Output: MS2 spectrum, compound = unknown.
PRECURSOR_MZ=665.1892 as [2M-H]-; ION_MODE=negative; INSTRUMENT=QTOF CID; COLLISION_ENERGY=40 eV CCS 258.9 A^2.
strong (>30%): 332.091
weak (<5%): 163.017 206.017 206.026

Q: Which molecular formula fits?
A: C15H15F4NO3
Q: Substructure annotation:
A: carboxylic acid; amide; benzene ring; trifluoromethyl; aryl fluoride
Q: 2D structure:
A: O=C(NC1CCC(C(=O)O)CC1)c1ccc(F)c(C(F)(F)F)c1
